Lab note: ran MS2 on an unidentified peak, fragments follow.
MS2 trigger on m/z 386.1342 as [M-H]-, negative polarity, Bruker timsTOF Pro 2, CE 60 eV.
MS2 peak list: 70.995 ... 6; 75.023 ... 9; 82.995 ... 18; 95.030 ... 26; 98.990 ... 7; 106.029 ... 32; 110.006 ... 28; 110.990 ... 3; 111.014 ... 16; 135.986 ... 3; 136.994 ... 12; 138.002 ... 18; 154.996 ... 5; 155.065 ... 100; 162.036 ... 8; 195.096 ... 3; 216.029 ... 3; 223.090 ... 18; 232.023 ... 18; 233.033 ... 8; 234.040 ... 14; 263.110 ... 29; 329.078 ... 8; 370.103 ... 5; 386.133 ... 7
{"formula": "C20H22FN3O2S", "smiles": "Cc1cc(NC(=O)c2cccc(F)c2)sc1C(=O)N1CC2CN(C)CC2C1"}
